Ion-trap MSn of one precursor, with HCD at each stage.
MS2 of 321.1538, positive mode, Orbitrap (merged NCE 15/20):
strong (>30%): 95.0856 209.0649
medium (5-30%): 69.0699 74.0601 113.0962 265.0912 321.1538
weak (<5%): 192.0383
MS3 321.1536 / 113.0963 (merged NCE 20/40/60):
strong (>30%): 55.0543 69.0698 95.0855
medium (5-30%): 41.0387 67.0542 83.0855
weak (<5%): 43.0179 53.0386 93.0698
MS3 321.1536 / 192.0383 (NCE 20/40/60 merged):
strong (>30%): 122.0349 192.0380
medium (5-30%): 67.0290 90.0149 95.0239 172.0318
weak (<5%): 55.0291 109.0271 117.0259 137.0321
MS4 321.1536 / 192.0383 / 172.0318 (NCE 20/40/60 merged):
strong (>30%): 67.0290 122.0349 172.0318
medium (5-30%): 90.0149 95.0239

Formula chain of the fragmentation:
C13H20F3N4O2+, minus C6H7F3N4O gives C7H13O+
C13H20F3N4O2+, minus C7H15NO gives C6H5F3N3O+, minus FH gives C6H4F2N3O+
Q: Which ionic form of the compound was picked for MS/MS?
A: [M+H]+
Q: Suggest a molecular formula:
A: C13H19F3N4O2
Q: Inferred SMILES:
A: n1cc(NC(=O)NC2CCOC(C)(C)C2)cn1CC(F)(F)F
